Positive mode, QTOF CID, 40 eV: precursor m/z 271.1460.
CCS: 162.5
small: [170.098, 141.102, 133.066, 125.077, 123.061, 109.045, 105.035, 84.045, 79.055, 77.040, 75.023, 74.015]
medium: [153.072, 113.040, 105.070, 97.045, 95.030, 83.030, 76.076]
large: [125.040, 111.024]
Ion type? [M+H]+. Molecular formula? C13H19FN2O3. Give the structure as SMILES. C(=O)(NCC(C)O)NC(C)COc1ccc(F)cc1. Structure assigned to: 1-[1-(4-fluorophenoxy)propan-2-yl]-3-[(2R)-2-hydroxypropyl]urea.
